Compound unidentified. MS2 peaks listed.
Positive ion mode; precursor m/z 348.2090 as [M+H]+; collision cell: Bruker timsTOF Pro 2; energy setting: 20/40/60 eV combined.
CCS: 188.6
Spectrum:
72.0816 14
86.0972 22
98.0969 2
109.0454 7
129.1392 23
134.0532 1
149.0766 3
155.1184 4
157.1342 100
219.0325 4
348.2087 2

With [M+H]+ as the ion type, we get M = 348.2090 - 1.0073 = 347.2017.
10 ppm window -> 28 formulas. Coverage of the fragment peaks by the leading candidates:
C16H27F2N3O3 -0.9 ppm, 96%
C19H26FN3O2 +2.4 ppm, 98%
C12H23F2N9O +6.8 ppm, 98%
C16H30FN3O2S -7.4 ppm, 95%
Peak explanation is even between C19H26FN3O2 and C12H23F2N9O. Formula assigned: C19H26FN3O2 (+2.4 ppm, RDBE 8).
Top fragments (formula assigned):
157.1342 C8H17N2O+, loss of C11H10FNO
155.1184 C8H15N2O+, loss of C11H12FNO
149.0766 C10H10F+, loss of C9H17N3O2
129.1392 C7H17N2+, loss of C12H10FNO2
109.0454 C7H6F+, loss of C12H21N3O2; fluorobenzyl
86.0972 C5H12N+, loss of C14H15FN2O2
72.0816 C4H10N+, loss of C15H17FN2O2
Bond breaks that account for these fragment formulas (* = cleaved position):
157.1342 *N1CCCN(CCC)C(=O)C1
155.1184 *N1CCCN(CCC)C(=O)C1
149.0766 *C1CC(c2ccccc2F)C1
109.0454 *C(*)c1ccccc1F
Answer: C19H26FN3O2, CCCN1CCCN(C(=O)NC2CC(c3ccccc3F)C2)CC1=O
